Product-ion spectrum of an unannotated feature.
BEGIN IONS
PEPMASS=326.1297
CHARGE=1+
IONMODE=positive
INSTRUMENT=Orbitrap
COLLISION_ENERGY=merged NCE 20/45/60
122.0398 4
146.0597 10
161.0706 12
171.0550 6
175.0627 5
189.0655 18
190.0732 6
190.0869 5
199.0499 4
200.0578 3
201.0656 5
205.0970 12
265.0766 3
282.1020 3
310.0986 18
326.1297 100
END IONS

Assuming [M+H]+, subtracting the adduct gives 326.1297 - 1.0073 = 325.1224 Da for the neutral.
Formula: C18H16FN3O2, -0.7 ppm, RDBE 12 (one of 24 candidates at 5 ppm).
Here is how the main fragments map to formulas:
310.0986 C17H13FN3O2+, loss of CH4
282.1020 C16H13FN3O+, loss of C2H4O
265.0766 C16H10FN2O+, loss of C2H7NO
201.0656 C11H9N2O2+, loss of C7H8FN
199.0499 C11H7N2O2+, loss of C7H10FN
171.0550 C10H7N2O+, loss of C8H10FNO
Result: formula C18H16FN3O2, SMILES COc1cc2c(cc1OC)-c1[nH]nc(Nc3cccc(F)c3)c1C2
Name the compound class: Phenol ethers / Anisoles
